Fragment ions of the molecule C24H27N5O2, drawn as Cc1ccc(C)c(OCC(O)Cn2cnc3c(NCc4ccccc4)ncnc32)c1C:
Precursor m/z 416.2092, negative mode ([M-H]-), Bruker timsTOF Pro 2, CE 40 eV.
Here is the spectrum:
strong (>30%): 135.082
medium (5-30%): 161.070 162.055 189.066 224.093 236.094 238.110 250.108 262.110 280.120
weak (<5%): 148.051
